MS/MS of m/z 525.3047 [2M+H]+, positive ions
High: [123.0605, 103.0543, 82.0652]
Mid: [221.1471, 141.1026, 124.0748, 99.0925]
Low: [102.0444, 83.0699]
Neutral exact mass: 262.1481. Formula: C15H19FN2O. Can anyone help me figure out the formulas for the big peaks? 123.0605 C8H8F+, 103.0543 C8H7+, 82.0652 C5H8N+. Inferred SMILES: CC(NC1CC(=O)N(C2CC2)C1)c1cccc(F)c1. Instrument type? Bruker timsTOF Pro 2. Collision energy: 60 eV. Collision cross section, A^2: 221.9.
